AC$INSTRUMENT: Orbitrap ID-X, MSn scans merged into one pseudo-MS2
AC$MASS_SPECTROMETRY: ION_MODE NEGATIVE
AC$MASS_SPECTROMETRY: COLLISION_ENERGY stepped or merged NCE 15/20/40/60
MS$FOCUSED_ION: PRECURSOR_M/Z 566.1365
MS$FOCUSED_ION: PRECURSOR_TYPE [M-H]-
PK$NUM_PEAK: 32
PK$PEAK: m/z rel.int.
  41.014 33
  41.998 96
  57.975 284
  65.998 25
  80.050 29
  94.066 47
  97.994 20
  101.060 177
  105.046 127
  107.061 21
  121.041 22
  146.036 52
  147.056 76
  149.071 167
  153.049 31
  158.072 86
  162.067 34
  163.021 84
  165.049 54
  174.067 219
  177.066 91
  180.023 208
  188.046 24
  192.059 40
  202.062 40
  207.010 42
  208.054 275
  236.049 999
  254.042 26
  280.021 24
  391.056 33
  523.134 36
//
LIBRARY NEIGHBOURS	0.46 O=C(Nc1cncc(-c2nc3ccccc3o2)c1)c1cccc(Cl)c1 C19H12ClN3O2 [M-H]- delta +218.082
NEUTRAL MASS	567.1458
CANDIDATE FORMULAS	C16H29ClF3N9O4S2 (+2.3 ppm), C22H35ClF4NO3PS2 (+3.0 ppm), C14H31ClF4N7O6PS (+3.3 ppm), C23H29N5O8S2 (-3.5 ppm); 335 CHNOPSFCl formulas within 5 ppm
FORMULA	C23H29N5O8S2
FRAGMENTS	208.054 C9H10N3OS-; 180.023 C7H6N3OS-; 57.975 CNS-
CLASS	Organoheterocyclic compounds > Lactams > Beta lactams
SMILES	CCC=C(C(=O)NC1C(=O)N2C(C(=O)OCOC(=O)C(C)(C)C)=C(COC(N)=O)CSC12)c1csc(N)n1
NAME	Cefcapene pivoxil
